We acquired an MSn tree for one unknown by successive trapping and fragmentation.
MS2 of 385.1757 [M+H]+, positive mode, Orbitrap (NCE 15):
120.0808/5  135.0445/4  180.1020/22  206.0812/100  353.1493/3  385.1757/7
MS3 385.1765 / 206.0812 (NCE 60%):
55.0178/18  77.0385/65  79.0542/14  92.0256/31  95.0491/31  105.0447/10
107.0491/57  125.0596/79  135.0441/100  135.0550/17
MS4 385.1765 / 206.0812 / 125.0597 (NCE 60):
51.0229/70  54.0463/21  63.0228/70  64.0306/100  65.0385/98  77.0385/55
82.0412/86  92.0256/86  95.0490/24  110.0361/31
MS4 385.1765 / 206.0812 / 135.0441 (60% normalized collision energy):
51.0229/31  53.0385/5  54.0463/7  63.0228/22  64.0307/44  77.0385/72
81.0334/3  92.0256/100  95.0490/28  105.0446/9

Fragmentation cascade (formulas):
C21H25N2O5+, minus C10H13NO2 gives C11H12NO3+, minus C3H5NO gives C8H7O2+
Q: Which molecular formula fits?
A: C21H24N2O5
Q: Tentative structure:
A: COC(=O)C(Cc1ccccc1)NC(=O)CCNC(=O)c1cccc(OC)c1
